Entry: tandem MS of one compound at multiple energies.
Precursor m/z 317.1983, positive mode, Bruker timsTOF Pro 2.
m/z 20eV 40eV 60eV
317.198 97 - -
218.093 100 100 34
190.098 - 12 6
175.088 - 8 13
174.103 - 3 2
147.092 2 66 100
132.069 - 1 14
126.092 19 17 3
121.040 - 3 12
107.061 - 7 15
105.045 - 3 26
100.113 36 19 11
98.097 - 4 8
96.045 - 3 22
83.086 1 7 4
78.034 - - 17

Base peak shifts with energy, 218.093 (C11H12N3O2+) first, then 147.092 (C9H11N2+) at the top of the ramp.
Question: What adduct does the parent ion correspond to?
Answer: [M+H]+
Question: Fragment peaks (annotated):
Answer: 218.093 C11H12N3O2+, 190.098 C10H12N3O+, 175.088 C10H11N2O+, 147.092 C9H11N2+, 132.069 C8H8N2+, 126.092 C7H12NO+, 121.040 C6H5N2O+, 107.061 C6H7N2+
Question: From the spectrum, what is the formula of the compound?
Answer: C17H24N4O2
Question: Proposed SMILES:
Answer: CCC1CCN(C(=O)NC2CCCN(c3cccnc3)C2=O)C1
Question: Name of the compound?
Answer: 3-ethyl-N-[2-oxo-1-(pyridin-3-yl)piperidin-3-yl]pyrrolidine-1-carboxamide
